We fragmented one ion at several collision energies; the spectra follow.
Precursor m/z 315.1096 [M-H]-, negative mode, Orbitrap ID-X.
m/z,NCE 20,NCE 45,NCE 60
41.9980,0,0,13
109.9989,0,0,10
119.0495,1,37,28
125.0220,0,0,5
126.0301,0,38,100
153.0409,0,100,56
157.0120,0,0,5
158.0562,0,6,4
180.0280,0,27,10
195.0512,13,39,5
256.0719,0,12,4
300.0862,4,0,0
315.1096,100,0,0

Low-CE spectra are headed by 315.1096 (C15H15N4O4-); high-CE spectra are headed by 126.0301 (C4H4N3O2-).
{"formula": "C15H16N4O4", "smiles": "COc1nc(CNC(=O)c2ccc(C(C)=O)cc2)nc(OC)n1", "name": "4-acetyl-N-[(4,6-dimethoxy-1,3,5-triazin-2-yl)methyl]benzamide"}
